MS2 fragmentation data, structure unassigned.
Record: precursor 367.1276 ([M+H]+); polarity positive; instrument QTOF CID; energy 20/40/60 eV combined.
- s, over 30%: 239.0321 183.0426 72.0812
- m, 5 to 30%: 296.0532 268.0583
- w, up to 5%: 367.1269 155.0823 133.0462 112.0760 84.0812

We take [M+H]+, so the intact neutral weighs 367.1276 - 1.0073 = 366.1203 Da.
120 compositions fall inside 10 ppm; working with C18H17F3N2O3 (+3.3 ppm; RDBE 10).
Major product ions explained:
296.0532 C14H9F3NO3+, loss of pyrrolidine (C4H9N)
268.0583 C13H9F3NO2+, loss of C5H9NO
239.0321 C12H6F3O2+, loss of C6H12N2O
183.0426 C10H6F3+, loss of C8H12N2O3
72.0812 C4H10N+, loss of C14H8F3NO3
Assign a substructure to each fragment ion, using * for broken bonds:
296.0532 *C(=O)CNC(=O)c1ccc(-c2cccc(C(F)(F)F)c2)o1
268.0583 *CNC(=O)c1ccc(-c2cccc(C(F)(F)F)c2)o1
239.0321 *C(=O)c1ccc(-c2cccc(C(F)(F)F)c2)o1
72.0812 *N1CCCC1
Taken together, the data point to N-[2-oxo-2-(pyrrolidin-1-yl)ethyl]-5-[3-(trifluoromethyl)phenyl]furan-2-carboxamide (C18H17F3N2O3; O=C(NCC(=O)N1CCCC1)c1ccc(-c2cccc(C(F)(F)F)c2)o1).
